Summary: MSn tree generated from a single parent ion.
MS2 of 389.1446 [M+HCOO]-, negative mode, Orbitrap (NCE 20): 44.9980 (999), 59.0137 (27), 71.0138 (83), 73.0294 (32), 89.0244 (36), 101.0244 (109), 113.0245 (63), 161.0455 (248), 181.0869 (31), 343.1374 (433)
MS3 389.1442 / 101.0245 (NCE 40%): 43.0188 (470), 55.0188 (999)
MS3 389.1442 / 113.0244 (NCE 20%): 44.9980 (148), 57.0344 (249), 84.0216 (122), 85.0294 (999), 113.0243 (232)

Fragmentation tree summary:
C17H25O10-, minus C13H20O7 gives C4H5O3-
C17H25O10-, minus C12H20O7 gives C5H5O3-
- Molecular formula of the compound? C16H24O8
- Translate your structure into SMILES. c1cc(C(O)C(C)OC2OC(CO)C(O)C(O)C2O)ccc1OC
- Can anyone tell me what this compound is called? (-)-erythro-Anethole glycol 2-glucoside
